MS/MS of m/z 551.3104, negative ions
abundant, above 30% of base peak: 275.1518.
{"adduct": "[2M-H]-", "formula": "C14H20N4O2", "rdbe": "7", "instrument": "Bruker timsTOF Pro 2", "collision_energy": "20 eV", "ccs": "245.2"}
